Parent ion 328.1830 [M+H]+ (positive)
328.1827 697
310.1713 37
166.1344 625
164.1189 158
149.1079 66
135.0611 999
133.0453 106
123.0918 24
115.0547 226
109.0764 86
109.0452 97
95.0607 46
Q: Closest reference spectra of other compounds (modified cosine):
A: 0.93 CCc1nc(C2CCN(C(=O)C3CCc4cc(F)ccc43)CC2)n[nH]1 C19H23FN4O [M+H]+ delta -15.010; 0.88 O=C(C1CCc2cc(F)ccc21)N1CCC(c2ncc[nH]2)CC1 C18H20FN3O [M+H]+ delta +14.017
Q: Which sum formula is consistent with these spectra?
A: C19H22FN3O
Q: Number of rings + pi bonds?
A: 10
Q: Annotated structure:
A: Cc1cc(C2CCN(C(=O)C3CCc4cc(F)ccc43)CC2)[nH]n1
Q: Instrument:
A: Bruker timsTOF Pro 2
Q: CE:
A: 20/40/60 eV combined
Q: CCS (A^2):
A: 178.5
